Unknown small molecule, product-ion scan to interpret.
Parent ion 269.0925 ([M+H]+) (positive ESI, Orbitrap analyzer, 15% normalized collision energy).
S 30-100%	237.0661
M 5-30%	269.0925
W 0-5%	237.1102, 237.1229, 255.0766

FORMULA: C15H12N2O3
SMILES: COC(=O)c1[nH]c(=O)c2ccccc2c1-c1ccc[nH]1
